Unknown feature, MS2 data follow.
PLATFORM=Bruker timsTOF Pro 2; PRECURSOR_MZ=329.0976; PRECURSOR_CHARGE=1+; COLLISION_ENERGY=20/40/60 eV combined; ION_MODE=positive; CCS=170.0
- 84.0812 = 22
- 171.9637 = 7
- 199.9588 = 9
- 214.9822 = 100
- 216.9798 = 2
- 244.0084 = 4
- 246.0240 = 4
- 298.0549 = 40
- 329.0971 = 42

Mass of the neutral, [M+H]+ basis: 329.0976 - 1.0073 = 328.0903 Da
The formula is C13H21BrN4O (+1.4 ppm, RDBE 5).
How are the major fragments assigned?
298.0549 C12H17BrN3O+, loss of methylamine (CH5N)
246.0240 C8H13BrN3O+, loss of C5H9N
244.0084 C8H11BrN3O+, loss of C5H11N
214.9822 C7H8BrN2O+, loss of C6H14N2
199.9588 C6H5BrN2O+, loss of C7H17N2
171.9637 C5H5BrN2+, loss of C8H17N2O
84.0812 C5H10N+, loss of C8H12BrN3O; tetrahydropyridinium (piperidine type)
Which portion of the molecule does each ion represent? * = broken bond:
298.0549 *C1CCCN(C(=O)c2[nH]nc(C(C)C)c2Br)C1
214.9822 *C(=O)c1[nH]nc(C(C)C)c1Br
Best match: CNC1CCCN(C(=O)c2[nH]nc(C(C)C)c2Br)C1 [C13H21BrN4O]
